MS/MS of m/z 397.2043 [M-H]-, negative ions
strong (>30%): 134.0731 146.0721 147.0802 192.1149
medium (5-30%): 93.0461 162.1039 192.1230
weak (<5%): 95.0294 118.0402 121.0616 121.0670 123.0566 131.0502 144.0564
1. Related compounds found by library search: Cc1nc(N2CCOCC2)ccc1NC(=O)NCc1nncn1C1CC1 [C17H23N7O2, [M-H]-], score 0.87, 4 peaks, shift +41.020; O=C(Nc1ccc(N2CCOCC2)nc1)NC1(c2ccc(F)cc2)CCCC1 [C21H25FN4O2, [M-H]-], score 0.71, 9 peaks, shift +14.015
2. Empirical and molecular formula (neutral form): C22H27FN4O2
3. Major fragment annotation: 162.1039 C9H12N3-, 146.0721 C8H8N3-
4. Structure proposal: Cc1nc(N2CCOCC2)ccc1NC(=O)NC1(c2ccc(F)cc2)CCCC1
5. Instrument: Bruker timsTOF Pro 2
6. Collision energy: 60 eV
7. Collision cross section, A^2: 208.1
